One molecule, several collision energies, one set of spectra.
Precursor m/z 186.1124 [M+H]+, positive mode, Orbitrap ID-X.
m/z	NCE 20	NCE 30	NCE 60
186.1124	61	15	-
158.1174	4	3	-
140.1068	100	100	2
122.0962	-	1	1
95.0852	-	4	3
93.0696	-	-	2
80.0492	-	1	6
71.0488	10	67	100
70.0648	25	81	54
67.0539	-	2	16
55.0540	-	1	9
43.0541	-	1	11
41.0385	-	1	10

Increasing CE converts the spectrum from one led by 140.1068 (C8H14NO+) to one led by 71.0488 (C4H7O+).
- Major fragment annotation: 140.1068 C8H14NO+; 71.0488 C4H7O+; 70.0648 C4H8N+; 67.0539 C5H7+; 43.0541 C3H7+
- Empirical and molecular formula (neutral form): C9H15NO3
- Connectivity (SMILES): O=C(O)C1NCCC1C1CCCO1
- Known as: 3-(Oxolan-2-yl)pyrrolidine-2-carboxylic acid
